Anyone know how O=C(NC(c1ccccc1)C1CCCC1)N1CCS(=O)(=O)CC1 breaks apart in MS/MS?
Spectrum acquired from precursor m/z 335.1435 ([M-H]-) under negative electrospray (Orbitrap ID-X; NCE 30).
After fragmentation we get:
strong (>30%): 63.962 134.028
medium (5-30%): 64.970
